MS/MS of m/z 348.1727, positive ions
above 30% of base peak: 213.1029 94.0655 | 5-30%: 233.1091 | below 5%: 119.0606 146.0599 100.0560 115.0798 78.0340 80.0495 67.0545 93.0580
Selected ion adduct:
[M+H]+
Neutral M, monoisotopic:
347.1645
What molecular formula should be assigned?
C18H22FN3O3
Elemental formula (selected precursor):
C18H23FN3O3+
Fragment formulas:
233.1091 C13H14FN2O+; 213.1029 C10H14FN2O2+; 94.0655 C6H8N+
Unsaturation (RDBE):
9
Resolved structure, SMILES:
N#Cc1ccccc1OCCN1CC(F)CC1C(=O)N1CCOCC1
Common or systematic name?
2-{2-[(2S,4R)-4-fluoro-2-(morpholine-4-carbonyl)pyrrolidin-1-yl]ethoxy}benzonitrile
Instrument:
Bruker timsTOF Pro 2
Which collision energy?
40 eV
CCS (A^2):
178.8
